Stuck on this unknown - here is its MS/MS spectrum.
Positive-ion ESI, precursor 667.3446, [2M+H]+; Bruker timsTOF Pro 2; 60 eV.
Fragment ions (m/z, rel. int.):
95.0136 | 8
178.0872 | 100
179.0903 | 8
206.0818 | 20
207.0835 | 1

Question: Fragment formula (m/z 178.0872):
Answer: C10H12NO2+
Question: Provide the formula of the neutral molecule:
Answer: C17H23N3O4
Question: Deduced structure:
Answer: CCN1CCN(C(=O)C2CCCCN2C(=O)c2ccco2)CC1=O
